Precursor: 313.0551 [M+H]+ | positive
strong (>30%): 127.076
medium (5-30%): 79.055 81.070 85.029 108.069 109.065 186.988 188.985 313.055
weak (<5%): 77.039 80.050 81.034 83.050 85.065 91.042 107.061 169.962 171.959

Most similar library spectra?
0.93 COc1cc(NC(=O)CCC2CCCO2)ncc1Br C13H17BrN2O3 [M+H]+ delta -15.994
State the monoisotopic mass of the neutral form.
312.0473
Which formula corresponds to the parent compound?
C13H17BrN2O2
Determine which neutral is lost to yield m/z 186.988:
C7H10O2
Tentative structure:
Cc1cnc(NC(=O)CCC2CCCO2)c(Br)c1
Instrument:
Bruker timsTOF Pro 2
Collision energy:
stepped 20/40/60 eV
CCS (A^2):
157.5
